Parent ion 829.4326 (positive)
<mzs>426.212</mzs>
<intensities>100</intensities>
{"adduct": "[2M+Na]+", "formula": "C20H29N5O4", "instrument": "Bruker timsTOF Pro 2", "collision_energy": "20/40/60 eV combined", "ccs": "272.6"}
